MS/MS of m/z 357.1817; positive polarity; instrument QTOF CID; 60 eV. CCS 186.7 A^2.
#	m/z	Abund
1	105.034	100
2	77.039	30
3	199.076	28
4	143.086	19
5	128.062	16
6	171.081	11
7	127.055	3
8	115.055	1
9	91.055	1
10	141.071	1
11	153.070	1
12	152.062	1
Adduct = [M+H]+
Diagnostic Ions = 77.039 = phenyl
Formula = C20H24N2O4
Rdbe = 10
Groups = amide; methoxy; benzene ring; piperazine; furan
Smiles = O(C)CC(=O)N1CCN(C(=O)c2c(-c3ccccc3)oc(C)c2C)CC1
Name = 1-[4-(4,5-dimethyl-2-phenylfuran-3-carbonyl)piperazin-1-yl]-2-methoxyethan-1-one
